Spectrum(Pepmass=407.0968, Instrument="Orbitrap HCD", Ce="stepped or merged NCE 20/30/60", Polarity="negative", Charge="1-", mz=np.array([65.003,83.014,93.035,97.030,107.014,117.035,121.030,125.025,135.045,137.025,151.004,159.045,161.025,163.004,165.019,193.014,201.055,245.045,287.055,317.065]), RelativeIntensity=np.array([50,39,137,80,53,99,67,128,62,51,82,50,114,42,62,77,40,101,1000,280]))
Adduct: [M-H]-
Candidate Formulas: C15H19ClF6N2O2 (+0.4 ppm), C20H21FO6S (-0.5 ppm), C11H27Cl2N6O2PS (+2.4 ppm), C19H20O10 (-3.8 ppm), C11H22ClFN4O9 (-4.6 ppm); 110 CHNOPSFCl formulas within 5 ppm
Formula: C19H20O10
Fragments: 245.045 C13H9O5-, 161.025 C9H5O3-, 151.004 C7H3O4-, 125.025 C6H5O3-, 93.035 C6H5O-
Np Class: Polyketides > Phloroglucinols > Acyl phloroglucinols
Groups: ketone, phenol, alcohol, benzene ring
Smiles: O=C(c1ccc(O)cc1)c1c(O)cc(O)c(C2OC(CO)C(O)C(O)C2O)c1O
Name: Iriflophenone 3-C-glucoside
